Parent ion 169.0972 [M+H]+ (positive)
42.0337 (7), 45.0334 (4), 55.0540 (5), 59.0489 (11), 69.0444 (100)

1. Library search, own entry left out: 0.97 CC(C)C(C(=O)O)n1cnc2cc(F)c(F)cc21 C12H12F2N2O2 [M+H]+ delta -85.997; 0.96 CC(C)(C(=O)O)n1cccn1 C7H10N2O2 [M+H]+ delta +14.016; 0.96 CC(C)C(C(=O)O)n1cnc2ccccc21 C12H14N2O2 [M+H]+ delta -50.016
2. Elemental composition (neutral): C8H12N2O2
3. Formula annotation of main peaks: 69.0444 C3H5N2+; 59.0489 C3H7O+; 55.0540 C4H7+
4. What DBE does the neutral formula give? 4
5. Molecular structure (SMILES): CC(C)C(C(=O)O)n1ccnc1
6. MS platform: Orbitrap ID-X
7. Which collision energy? NCE 60
